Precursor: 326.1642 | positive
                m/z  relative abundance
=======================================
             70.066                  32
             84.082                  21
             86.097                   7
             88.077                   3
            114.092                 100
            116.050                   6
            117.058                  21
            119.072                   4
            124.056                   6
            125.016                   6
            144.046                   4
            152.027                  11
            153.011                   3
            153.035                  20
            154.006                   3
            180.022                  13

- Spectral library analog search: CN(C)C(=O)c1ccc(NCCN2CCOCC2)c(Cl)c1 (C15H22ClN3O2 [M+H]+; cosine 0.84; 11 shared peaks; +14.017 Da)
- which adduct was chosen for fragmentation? [M+H]+
- If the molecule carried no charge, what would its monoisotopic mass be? 325.1557
- Formula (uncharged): C16H24ClN3O2
- Write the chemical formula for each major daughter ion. 117.058 C8H7N+; 114.092 C6H12NO+; 70.066 C4H8N+
- Suggested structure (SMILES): CCN(C)C(=O)c1ccc(NCCN2CCOCC2)c(Cl)c1
- Instrument: Bruker timsTOF Pro 2
- Collision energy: 60 eV
- Collision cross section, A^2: 177.1
